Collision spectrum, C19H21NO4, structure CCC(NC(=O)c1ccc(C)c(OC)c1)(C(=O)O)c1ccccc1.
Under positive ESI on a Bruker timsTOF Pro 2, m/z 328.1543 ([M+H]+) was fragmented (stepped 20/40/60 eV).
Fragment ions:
mass/charge rel_int     label
166.086     11          C9H12NO2+
149.060     100         C9H9O2+
134.097     12          C9H12N+
123.081     6           C8H11O+
121.065     15          C8H9O+
108.057     2           C7H8O+
107.050     5           C7H7O+
106.041     4           C7H6O+
91.054      31          C7H7+
79.054      3           C6H7+
77.039      8           C6H5+
